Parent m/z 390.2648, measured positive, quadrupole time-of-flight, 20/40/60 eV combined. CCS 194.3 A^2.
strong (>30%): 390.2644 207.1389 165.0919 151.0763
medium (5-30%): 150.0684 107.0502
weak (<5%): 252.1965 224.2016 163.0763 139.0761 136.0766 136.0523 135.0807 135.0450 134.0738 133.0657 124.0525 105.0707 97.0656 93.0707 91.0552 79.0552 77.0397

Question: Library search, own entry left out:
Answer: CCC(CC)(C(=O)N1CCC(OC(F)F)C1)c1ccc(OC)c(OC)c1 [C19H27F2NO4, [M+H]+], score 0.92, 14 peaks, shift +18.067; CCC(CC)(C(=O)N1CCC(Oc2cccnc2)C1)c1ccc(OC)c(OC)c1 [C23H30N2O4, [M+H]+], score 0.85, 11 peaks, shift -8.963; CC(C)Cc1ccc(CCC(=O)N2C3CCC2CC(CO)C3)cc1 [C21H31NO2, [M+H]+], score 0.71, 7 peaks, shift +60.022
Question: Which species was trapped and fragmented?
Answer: [M+H]+
Question: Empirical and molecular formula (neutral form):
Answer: C23H35NO4
Question: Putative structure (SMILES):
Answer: CCOC1CC2(CCN(C(=O)C(CC)(CC)c3ccc(OC)c(OC)c3)C2)C1
Question: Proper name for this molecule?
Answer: 2-(3,4-dimethoxyphenyl)-1-{2-ethoxy-6-azaspiro[3.4]octan-6-yl}-2-ethylbutan-1-one
